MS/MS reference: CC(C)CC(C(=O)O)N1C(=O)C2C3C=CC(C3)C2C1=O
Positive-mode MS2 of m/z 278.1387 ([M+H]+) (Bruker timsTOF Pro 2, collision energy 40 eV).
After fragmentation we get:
69.0699	10
80.0128	5
82.0289	5
98.0238	18
110.0241	100
124.0399	17
166.0867	20
